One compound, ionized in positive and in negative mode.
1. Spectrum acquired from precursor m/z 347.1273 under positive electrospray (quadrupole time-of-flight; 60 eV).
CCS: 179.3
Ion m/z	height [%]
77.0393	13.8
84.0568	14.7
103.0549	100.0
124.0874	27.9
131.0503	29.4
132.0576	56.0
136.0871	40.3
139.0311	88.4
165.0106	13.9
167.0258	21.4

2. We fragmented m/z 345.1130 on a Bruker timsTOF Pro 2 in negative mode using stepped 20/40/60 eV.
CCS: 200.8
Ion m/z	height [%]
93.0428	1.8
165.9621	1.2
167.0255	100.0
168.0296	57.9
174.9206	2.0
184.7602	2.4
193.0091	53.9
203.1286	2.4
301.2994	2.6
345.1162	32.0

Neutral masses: 346.1200 from 347.1273 as [M+H]+, 346.1203 from 345.1130 as [M-H]-.
1. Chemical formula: C17H19ClN4O2
2. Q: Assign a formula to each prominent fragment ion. from the [M+H]+ precursor, 139.0311 C8H8Cl+, 136.0871 C7H10N3+, 131.0503 C9H7O+, 124.0874 C6H10N3+, 103.0549 C8H7+
3. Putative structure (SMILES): Cc1nnc(CNC(=O)C2CCOc3ccc(Cl)cc32)n1C1CC1
